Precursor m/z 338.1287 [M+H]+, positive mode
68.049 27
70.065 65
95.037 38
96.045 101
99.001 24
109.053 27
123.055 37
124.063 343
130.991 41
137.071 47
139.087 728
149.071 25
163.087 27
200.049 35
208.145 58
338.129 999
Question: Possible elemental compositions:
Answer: C14H19N5O3S (+1.7 ppm), C8H22Cl2FN7O2 (+5.4 ppm), C14H19F4N3S (-6.4 ppm), C12H18F3N5OS (+8.9 ppm), C18H21ClFNO2 (-9.1 ppm); 62 CHNOPSFCl formulas within 10 ppm
Question: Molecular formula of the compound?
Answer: C14H19N5O3S
Question: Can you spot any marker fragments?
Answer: 70.065 = pyrrolinium (proline/pyrrolidine immonium)
Question: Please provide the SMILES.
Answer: CN(C)c1ncccc1OC1CCN(S(=O)(=O)c2c[nH]cn2)C1
Question: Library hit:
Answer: 3-{[(3S)-1-(1H-imidazole-4-sulfonyl)pyrrolidin-3-yl]oxy}-N,N-dimethylpyridin-2-amine
Question: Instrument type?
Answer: Bruker timsTOF Pro 2
Question: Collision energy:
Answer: stepped 20/40/60 eV
Question: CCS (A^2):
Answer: 170.3
